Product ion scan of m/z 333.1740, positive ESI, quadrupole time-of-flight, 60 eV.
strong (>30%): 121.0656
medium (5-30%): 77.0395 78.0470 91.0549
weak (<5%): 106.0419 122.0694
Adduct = [M+H]+
Neutral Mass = 332.1671
Precursor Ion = C17H25N4OS+
Fragments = 121.0656 C8H9O+, 91.0549 C7H7+, 78.0470 C6H6+, 77.0395 C6H5+
Diagnostic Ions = 121.0656 = methoxybenzyl, 91.0549 = benzyl/tropylium, 77.0395 = phenyl
Formula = C17H24N4OS
Smiles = COc1ccc(CN2CCC(CNc3nnc(C)s3)CC2)cc1
